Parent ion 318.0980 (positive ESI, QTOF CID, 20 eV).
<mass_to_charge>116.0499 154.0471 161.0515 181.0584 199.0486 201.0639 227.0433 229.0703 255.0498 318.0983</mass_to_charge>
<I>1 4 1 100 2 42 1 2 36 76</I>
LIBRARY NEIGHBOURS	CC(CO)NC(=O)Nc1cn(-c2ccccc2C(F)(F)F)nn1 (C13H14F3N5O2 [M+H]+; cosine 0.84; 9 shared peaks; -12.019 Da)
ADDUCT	[M+H]+
NEUTRAL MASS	317.0900
FORMULA	C12H11F4N5O
FRAGMENTS	255.0498 C10H6F3N4O+
SMILES	O=C(NCCF)Nc1cn(-c2ccccc2C(F)(F)F)nn1
